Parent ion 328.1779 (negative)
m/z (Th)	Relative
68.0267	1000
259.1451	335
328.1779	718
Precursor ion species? [M-H]-. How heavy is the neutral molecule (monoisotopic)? 329.1852. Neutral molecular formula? C17H23N5O2. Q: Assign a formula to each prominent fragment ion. 259.1451 C15H19N2O2-, 68.0267 C2H2N3-. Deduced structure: C(C)C(C)NC(=O)c1cccc(CNC(=O)CCn2cncn2)c1. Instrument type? Bruker timsTOF Pro 2. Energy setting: 20 eV. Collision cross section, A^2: 180.8.
